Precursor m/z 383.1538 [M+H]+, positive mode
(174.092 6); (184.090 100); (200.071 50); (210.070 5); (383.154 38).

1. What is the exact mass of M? 382.1463
2. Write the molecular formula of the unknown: C20H22N4O2S
3. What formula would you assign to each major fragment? 210.070 C9H12N3OS+; 200.071 C12H10NO2+; 184.090 C8H14N3S+; 174.092 C11H12NO+
4. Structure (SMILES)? Cc1oc(-c2ccccc2)nc1CC(=O)Nc1ncc(C2CCNCC2)s1
5. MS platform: Orbitrap ID-X
6. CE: 20% (normalized)
